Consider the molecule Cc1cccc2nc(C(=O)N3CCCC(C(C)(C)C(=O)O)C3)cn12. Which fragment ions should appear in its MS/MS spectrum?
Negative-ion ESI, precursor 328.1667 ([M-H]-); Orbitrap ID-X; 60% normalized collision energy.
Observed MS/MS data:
high: m/z 131.0609 [C8H7N2-]
mid: m/z 90.0344 [C6H4N-] 157.0400 [C9H5N2O-]
low: m/z 104.0500 107.0610 130.0531 [C8H6N2-]
